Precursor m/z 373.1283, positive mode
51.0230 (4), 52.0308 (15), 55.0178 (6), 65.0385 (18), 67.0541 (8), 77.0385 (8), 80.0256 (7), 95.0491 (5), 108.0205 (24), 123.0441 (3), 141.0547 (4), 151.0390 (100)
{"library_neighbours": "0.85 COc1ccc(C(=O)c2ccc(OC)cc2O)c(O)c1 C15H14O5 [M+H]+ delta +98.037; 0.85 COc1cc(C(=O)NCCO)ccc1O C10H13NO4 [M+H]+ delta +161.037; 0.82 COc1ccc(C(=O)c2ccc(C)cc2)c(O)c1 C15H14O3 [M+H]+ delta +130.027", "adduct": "[M+H]+", "formula": "C20H20O7", "diagnostic_ions": "77.0385 = phenyl", "groups": "ketone, phenol, methoxy, benzene ring, epoxide", "name": "[3-(4-hydroxy-3-methoxybenzoyl)-2,3-dimethyloxiran-2-yl]-(4-hydroxy-3-methoxyphenyl)methanone", "smiles": "COc1cc(C(=O)C2(C)OC2(C)C(=O)c2ccc(O)c(OC)c2)ccc1O", "instrument": "Orbitrap ID-X, MSn scans merged into one pseudo-MS2", "collision_energy": "merged NCE 20/30/40/60"}
